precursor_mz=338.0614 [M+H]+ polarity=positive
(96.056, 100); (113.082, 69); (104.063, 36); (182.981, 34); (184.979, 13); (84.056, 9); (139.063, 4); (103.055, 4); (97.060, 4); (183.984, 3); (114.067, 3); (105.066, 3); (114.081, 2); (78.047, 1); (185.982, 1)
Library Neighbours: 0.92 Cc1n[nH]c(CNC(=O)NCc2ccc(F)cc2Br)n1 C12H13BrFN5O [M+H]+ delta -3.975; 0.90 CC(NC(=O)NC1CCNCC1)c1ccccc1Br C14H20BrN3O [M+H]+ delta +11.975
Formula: C13H16BrN5O
Precursor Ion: C13H17BrN5O+
Name: 1-[1-(4-bromophenyl)ethyl]-3-[(3-methyl-1H-1,2,4-triazol-5-yl)methyl]urea
Smiles: Cc1nc(CNC(=O)NC(C)c2ccc(Br)cc2)n[nH]1
Instrument: Bruker timsTOF Pro 2
Collision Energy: 40 eV
Ccs: 173.0
